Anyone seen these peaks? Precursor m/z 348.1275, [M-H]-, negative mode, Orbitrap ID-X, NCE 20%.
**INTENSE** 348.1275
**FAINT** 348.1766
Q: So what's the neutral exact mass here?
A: 349.1348
Q: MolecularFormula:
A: C18H23NO4S
